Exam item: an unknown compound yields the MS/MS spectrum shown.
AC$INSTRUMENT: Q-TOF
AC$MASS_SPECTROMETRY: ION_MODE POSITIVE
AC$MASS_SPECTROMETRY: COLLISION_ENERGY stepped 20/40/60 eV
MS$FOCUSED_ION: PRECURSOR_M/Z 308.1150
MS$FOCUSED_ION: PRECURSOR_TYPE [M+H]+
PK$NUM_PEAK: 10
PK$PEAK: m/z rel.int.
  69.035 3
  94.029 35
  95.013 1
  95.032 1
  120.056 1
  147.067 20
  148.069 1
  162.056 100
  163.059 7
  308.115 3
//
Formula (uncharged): C16H13N5O2. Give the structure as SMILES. Cc1oc(-c2ccco2)nc1Cn1ccnc1-c1cnccn1.
